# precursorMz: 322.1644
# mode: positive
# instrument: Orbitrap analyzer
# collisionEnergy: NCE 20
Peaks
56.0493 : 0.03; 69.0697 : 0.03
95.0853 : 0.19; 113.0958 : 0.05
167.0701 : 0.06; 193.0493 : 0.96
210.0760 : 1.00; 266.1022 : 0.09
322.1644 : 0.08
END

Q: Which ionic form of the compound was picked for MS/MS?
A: [M+H]+
Q: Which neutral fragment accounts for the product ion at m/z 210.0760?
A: C7H12O
Q: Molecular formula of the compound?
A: C17H23NO5
Q: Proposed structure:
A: COc1cc(C(=O)NC2CCOC(C)(C)C2)cc2c1OCCO2
